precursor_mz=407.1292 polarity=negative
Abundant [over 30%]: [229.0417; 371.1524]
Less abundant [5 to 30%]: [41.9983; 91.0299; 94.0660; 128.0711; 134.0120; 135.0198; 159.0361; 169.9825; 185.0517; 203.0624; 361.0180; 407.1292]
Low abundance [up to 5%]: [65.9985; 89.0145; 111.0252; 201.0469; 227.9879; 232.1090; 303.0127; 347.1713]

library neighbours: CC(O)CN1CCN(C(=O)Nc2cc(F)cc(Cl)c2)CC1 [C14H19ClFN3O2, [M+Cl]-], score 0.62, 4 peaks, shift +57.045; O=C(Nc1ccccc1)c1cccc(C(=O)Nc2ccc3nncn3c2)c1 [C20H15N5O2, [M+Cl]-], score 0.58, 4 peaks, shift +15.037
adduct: [M+Cl]-
formula: C19H21FN4O3
precursor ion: C19H21ClFN4O3-
fragments: 371.1524 C19H20FN4O3-; 229.0417 C12H6FN2O2-; 203.0624 C11H8FN2O-; 185.0517 C11H6FN2-; 135.0198 C6H3N2O2-; 94.0660 C6H8N-; 91.0299 C5H3N2-; 41.9983 CNO-
neutral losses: ClH (hydrogen chloride) to 371.1524
smiles: O=C(Nc1ccc(Oc2ccc(F)cc2)nc1)N1CCN2CCOCC2C1
name: N-[6-(4-fluorophenoxy)pyridin-3-yl]-octahydropyrazino[2,1-c][1,4]oxazine-8-carboxamide
instrument: Orbitrap ID-X, MSn scans merged into one pseudo-MS2
collision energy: stepped or merged NCE 15/20/40/60
